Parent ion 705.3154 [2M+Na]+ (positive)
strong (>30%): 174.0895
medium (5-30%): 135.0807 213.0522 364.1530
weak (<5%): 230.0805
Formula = C20H23NO4
Fragments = 364.1530 C20H23NNaO4+, 213.0522 C11H10NaO3+, 174.0895 C9H13NNaO+
Smiles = COc1ccccc1C(C)NC(=O)CC(C)(C(=O)O)c1ccccc1
Name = 3-{[1-(2-methoxyphenyl)ethyl]carbamoyl}-2-methyl-2-phenylpropanoic acid
Instrument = Bruker timsTOF Pro 2
Collision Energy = 60 eV
Ccs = 261.6
